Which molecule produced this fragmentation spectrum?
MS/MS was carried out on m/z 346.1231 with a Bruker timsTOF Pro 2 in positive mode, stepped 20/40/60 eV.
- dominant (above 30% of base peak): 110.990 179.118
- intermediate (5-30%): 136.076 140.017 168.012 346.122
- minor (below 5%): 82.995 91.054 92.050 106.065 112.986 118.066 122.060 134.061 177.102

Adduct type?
[M+H]+
Proposed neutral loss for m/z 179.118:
C7H5NO2S
Molecular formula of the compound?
C17H19N3O3S
Hydrogen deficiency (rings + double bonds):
10
2D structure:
O=C(NCC(=O)N1CCN(c2ccccc2O)CC1)c1cccs1
